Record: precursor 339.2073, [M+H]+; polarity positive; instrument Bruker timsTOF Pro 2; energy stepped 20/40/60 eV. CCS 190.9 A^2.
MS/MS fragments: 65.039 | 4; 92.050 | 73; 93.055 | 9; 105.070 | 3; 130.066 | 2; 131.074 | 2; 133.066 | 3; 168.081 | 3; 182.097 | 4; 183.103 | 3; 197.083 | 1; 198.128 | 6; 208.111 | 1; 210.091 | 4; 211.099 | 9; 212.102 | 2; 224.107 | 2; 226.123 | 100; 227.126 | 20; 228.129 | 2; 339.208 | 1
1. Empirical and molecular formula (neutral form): C21H26N2O2
2. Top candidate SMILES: Cc1cc(CN2CC3C(CO)C3C2)cc(C)c1OCc1ccccn1
3. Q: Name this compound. [(1R,5S,6R)-3-({3,5-dimethyl-4-[(pyridin-2-yl)methoxy]phenyl}methyl)-3-azabicyclo[3.1.0]hexan-6-yl]methanol
